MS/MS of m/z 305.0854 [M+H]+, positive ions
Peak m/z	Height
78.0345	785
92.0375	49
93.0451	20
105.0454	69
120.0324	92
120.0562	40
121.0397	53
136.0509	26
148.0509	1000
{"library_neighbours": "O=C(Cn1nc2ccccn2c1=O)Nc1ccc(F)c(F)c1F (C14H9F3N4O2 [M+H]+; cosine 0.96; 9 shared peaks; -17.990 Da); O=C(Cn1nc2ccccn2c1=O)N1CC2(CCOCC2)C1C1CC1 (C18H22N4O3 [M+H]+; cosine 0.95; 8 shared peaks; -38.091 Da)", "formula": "C14H10F2N4O2", "fragments": "148.0509 C7H6N3O+", "smiles": "O=C(Cn1nc2ccccn2c1=O)Nc1cc(F)ccc1F", "instrument": "Bruker timsTOF Pro 2", "collision_energy": "40 eV", "ccs": "166.4"}
